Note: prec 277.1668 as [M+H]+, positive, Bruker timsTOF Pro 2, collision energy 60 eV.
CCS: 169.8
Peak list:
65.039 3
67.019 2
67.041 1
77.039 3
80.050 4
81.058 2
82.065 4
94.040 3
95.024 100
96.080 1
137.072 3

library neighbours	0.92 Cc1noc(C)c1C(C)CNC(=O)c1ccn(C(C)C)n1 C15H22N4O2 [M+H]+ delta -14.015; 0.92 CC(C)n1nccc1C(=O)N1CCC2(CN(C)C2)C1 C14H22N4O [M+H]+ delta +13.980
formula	C14H20N4O2
smiles	CCc1noc(C)c1CNC(=O)c1ccn(C(C)C)n1
